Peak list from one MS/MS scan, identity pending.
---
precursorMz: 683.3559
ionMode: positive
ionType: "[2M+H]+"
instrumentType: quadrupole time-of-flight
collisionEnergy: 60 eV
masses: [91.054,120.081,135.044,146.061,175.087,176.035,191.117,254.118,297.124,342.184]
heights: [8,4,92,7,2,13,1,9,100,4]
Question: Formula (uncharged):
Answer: C19H23N3O3
Question: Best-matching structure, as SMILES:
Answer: CN(C)Cc1ccc(CNC(=O)NCc2ccc3c(c2)OCO3)cc1
